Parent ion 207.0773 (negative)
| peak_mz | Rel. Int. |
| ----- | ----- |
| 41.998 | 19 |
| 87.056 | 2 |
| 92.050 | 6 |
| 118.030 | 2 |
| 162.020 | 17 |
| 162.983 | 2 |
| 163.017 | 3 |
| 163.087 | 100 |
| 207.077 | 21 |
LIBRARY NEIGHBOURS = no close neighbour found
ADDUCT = [M-H]-
CANDIDATE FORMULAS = C8H14F2N2S (0.0 ppm), C10H12N2O3 (-1.0 ppm), C5H13ClN6O (+3.1 ppm)
FORMULA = C10H12N2O3
PRECURSOR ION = C10H11N2O3-
FRAGMENTS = 163.087 C9H11N2O-, 162.020 C8H4NO3-, 41.998 CNO-
NEUTRAL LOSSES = CO2 (carbon dioxide) to 163.087, C2H7N (dimethylamine or ethylamine) to 162.020
GROUPS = carboxylic acid; urea; benzene ring
SMILES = CN(C)C(=O)Nc1cccc(C(=O)O)c1
INSTRUMENT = Orbitrap ID-X
COLLISION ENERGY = NCE 20/30/60 merged
